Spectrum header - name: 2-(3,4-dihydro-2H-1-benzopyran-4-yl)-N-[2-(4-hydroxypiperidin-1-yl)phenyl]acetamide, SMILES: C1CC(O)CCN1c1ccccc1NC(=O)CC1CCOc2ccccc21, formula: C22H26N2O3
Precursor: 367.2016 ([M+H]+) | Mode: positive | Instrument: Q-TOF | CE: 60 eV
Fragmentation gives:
│ mass │ I │
│ 77.0389 │ 10.0 │
│ 79.0545 │ 10.4 │
│ 91.0543 │ 4.0 │
│ 94.0651 │ 2.3 │
│ 103.0544 │ 10.2 │
│ 105.0702 │ 100.0 │
│ 115.0548 │ 2.6 │
│ 119.0605 │ 8.3 │
│ 121.0764 │ 5.2 │
│ 130.0655 │ 5.4 │
│ 131.0517 │ 9.1 │
│ 132.0683 │ 2.7 │
│ 133.0651 │ 82.3 │
│ 144.0690 │ 2.1 │
│ 147.0902 │ 5.2 │
│ 173.1077 │ 2.3 │
│ 175.1237 │ 4.8 │
│ 215.1179 │ 2.2 │
Collision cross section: 184.1
